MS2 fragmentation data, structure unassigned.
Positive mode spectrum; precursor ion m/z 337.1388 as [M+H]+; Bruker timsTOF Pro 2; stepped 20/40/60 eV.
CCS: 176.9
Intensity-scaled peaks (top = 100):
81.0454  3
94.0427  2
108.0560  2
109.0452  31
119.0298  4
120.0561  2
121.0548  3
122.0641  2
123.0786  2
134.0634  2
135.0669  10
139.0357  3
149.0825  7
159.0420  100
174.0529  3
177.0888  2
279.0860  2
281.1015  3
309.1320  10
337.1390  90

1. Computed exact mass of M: 336.1310
2. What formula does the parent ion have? C15H16F3N6+
3. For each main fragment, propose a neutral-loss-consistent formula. 174.0529 C8H7F3N+, 159.0420 C8H6F3+, 139.0357 C8H5F2+, 119.0298 C8H4F+, 109.0452 C7H6F+
4. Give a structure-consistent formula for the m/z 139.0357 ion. C8H5F2+
5. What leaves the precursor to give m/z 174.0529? C7H9N5
6. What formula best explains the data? C15H15F3N6
7. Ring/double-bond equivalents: 10
8. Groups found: aniline nitrogen, benzene ring, pyrimidine, trifluoromethyl
9. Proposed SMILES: CCN(Cc1ccc(C(F)(F)F)cc1)c1ncnc2c1nnn2C
